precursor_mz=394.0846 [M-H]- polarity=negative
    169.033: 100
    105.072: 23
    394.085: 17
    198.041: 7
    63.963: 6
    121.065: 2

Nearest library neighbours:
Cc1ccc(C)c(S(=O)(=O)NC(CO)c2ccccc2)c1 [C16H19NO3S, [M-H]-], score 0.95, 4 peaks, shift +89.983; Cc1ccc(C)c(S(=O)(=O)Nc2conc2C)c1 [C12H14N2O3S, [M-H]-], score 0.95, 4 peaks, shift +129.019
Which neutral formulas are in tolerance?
C20H20ClF2NOS (-0.9 ppm), C18H16F3N3O2S (+0.9 ppm), C10H24Cl2FN7S2 (+5.8 ppm), C14H22ClF4NO3S (-6.7 ppm); 175 CHNOPSFCl formulas within 10 ppm
Molecular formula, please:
C18H16F3N3O2S
Product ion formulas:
169.033 C8H9O2S-; 63.963 O2S-
Suggested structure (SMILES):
Cc1ccc(C)c(S(=O)(=O)Nc2cnn(-c3ccccc3)c2C(F)(F)F)c1
Name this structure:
2,5-dimethyl-N-[1-phenyl-5-(trifluoromethyl)-1H-pyrazol-4-yl]benzene-1-sulfonamide
Instrument:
Bruker timsTOF Pro 2
Which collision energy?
40 eV
CCS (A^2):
185.9
